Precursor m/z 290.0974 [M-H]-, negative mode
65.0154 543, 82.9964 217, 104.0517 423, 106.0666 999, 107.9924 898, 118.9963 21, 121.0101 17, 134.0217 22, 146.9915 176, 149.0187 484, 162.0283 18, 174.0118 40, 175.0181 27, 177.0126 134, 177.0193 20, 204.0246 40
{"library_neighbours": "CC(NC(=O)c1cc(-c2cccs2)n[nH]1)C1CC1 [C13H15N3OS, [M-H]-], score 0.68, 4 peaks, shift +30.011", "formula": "C14H17N3O2S", "rdbe": "8", "groups": "amide, alcohol, thiophene, pyrazole", "smiles": "CN(C(=O)c1cc(-c2cccs2)n[nH]1)C1CCCC1O", "instrument": "Bruker timsTOF Pro 2", "collision_energy": "60 eV", "ccs": "171.9"}
